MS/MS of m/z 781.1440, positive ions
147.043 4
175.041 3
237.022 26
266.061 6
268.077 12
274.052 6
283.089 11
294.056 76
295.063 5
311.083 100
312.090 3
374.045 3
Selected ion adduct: [2M+H]+. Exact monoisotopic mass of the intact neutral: 390.0686. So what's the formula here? C18H15FN2O5S. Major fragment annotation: 311.083 C17H12FN2O3+; 147.043 C9H7O2+. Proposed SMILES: CS(=O)(=O)Cc1c(C(=O)Nc2ccc(F)c(C(N)=O)c2)oc2ccccc12. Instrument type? Bruker timsTOF Pro 2. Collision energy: 60 eV. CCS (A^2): 240.6.
